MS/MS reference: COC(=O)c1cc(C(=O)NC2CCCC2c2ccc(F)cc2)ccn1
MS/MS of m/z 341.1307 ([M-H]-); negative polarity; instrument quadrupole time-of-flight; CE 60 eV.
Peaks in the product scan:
pk 77.027 1000 (C5H3N-)
pk 121.016 388 (C6H3NO2-)
pk 136.040 343 (C7H6NO2-)
